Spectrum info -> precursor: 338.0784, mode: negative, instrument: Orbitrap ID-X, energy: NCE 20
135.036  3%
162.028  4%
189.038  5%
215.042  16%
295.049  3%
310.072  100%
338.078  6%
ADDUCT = [M-H]-
FORMULA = C13H9F4N7
PRECURSOR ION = C13H8F4N7-
FRAGMENTS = 162.028 C5H3F3N3-
RDBE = 11
SMILES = CNc1ncc(-c2nnnn2-c2ccc(F)cc2)c(C(F)(F)F)n1
